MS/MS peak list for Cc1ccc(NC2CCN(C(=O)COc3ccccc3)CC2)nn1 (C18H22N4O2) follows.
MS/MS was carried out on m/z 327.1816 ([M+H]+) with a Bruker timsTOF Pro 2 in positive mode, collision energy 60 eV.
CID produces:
148.0876[11]
136.0874[6]
134.0722[6]
122.0714[5]
110.0719[28]
107.0496[23]
95.0606[5]
93.0450[5]
82.0654[15]
80.0496[4]
79.0543[22]
77.0387[100]
CCS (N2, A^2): 171.9
